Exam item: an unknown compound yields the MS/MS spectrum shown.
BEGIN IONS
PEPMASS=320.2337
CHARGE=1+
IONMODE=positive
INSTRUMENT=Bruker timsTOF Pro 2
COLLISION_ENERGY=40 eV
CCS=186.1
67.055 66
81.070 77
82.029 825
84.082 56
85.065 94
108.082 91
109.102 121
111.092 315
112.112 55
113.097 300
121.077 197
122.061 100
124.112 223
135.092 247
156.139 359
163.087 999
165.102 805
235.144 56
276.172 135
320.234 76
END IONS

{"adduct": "[M+H]+", "formula": "C18H29N3O2", "smiles": "CCCC1(COC)CCCN1C(=O)c1cnc(C(C)(C)C)nc1"}
